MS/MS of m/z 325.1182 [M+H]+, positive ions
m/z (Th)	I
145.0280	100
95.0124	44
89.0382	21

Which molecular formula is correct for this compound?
C18H16N2O4
Fragmentation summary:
145.0280 C9H5O2+, 95.0124 C5H3O2+, 89.0382 C7H5+
Annotated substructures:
amide; benzene ring; piperazine; furan
Inferred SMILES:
O=C(c1ccco1)N1CCN(C(=O)c2cc3ccccc3o2)CC1
Which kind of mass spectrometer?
Orbitrap ID-X
Collision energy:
NCE 60
